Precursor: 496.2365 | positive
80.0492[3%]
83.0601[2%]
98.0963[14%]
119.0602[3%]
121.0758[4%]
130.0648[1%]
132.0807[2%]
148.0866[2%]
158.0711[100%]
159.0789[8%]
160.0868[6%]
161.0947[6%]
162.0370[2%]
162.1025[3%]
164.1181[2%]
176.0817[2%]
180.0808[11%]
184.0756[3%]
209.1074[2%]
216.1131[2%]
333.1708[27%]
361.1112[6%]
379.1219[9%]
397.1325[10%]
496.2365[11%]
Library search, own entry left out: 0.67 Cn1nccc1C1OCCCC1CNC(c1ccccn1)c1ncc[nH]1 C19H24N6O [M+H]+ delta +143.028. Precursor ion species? [M+H]+. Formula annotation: C26H33N5O3S. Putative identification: 3-{5-[(4-METHYLPIPERIDIN-1-YL)SULFONYL]-1H-INDOL-1-YL}-1-[4-(PYRIDIN-2-YL)PIPERAZIN-1-YL]PROPAN-1-ONE. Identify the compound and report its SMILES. CC1CCN(S(=O)(=O)c2ccc3c(ccn3CCC(=O)N3CCN(c4ccccn4)CC3)c2)CC1. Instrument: Orbitrap ID-X. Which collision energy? NCE 45.
